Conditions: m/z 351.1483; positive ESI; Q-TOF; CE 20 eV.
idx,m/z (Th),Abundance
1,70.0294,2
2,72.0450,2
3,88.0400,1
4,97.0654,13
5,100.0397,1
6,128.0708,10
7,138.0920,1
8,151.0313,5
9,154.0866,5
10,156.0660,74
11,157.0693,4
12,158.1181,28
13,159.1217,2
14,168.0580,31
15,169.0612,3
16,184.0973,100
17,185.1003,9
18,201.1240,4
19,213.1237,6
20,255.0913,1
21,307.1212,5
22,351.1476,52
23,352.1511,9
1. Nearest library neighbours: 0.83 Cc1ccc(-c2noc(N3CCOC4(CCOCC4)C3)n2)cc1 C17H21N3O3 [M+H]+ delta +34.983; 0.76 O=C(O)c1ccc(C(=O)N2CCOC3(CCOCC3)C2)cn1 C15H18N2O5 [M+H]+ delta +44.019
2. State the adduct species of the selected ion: [M+H]+
3. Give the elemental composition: C18H23ClN2O3
4. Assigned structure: O=C(NC1CC1c1cccc(Cl)c1)N1CCOC2(CCOCC2)C1
